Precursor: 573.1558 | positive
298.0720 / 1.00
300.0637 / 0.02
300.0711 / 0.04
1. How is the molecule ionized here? [2M+Na]+
2. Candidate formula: C11H17NO5S
3. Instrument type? Bruker timsTOF Pro 2
4. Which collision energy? 20 eV
5. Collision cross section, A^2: 233.4
